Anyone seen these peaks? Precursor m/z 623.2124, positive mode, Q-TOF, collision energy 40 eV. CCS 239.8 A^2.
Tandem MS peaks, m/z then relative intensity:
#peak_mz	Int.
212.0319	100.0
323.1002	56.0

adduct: [2M+Na]+
neutral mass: 300.1110
formula: C16H16N2O4
precursor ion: C32H32N4NaO8+
smiles: O=C(O)C1CCCCN1C(=O)c1coc(-c2ccccc2)n1
